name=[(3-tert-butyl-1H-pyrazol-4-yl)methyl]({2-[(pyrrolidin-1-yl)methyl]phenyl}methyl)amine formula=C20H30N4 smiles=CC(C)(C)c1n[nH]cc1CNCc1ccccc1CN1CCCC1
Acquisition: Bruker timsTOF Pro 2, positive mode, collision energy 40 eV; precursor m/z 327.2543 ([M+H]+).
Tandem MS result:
```text
83.0613 = 2 <C4H7N2+>
95.0609 = 12 <C5H7N2+>
105.0703 = 27 <C8H9+>
120.0814 = 14 <C8H10N+>
122.0844 = 33 <C7H10N2+>
137.1079 = 100 <C8H13N2+>
174.1285 = 43 <C12H16N+>
191.1551 = 5 <C12H19N2+>
```
